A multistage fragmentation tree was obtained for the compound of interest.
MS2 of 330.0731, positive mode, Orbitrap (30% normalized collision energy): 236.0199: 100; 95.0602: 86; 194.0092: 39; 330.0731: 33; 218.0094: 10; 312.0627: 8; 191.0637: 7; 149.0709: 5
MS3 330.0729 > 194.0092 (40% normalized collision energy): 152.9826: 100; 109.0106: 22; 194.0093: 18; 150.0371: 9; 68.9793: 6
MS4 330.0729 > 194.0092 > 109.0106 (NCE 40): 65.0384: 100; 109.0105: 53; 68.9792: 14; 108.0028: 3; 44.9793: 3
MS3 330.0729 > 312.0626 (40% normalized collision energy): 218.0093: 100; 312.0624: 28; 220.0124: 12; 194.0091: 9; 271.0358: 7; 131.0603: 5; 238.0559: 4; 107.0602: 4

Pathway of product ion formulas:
C16H16N3OS2+ -(C7H8N2O)-> C9H8NS2+ -(C3H3NS)-> C6H5S+
C16H16N3OS2+ -(H2O)-> C16H14N3S2+
Precursor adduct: [M+H]+. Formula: C16H15N3OS2. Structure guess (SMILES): Cc1nc(-c2cccs2)c(CCC(=O)Nc2ccccn2)s1.
